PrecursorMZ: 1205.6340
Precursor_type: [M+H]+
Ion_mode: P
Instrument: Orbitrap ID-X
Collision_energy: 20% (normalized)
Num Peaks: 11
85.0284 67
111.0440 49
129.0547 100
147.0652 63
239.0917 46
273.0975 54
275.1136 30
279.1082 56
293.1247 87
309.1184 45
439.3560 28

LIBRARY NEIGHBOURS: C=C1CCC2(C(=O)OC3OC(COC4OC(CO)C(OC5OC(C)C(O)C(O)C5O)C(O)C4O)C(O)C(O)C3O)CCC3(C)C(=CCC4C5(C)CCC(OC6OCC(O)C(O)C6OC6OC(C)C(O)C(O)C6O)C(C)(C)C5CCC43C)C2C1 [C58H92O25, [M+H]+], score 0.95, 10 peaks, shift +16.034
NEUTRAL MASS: 1204.6241
FORMULA: C59H96O25
FRAGMENTS: 293.1247 C12H21O8+; 279.1082 C11H19O8+; 147.0652 C6H11O4+; 129.0547 C6H9O3+; 85.0284 C4H5O2+
CLASS: Prenol lipids
NP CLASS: Terpenoids; Triterpenoids; Lupane triterpenoids
NAME: Cussosaponin C
SMILES: C=C(C)C1CCC2(C(=O)OC3OC(COC4OC(CO)C(OC5OC(C)C(O)C(O)C5O)C(O)C4O)C(O)C(O)C3O)CCC3(C)C(CCC4C5(C)CCC(OC6OCC(O)C(O)C6OC6OC(C)C(O)C(O)C6O)C(C)(C)C5CCC43C)C12
MAIN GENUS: Pulsatilla
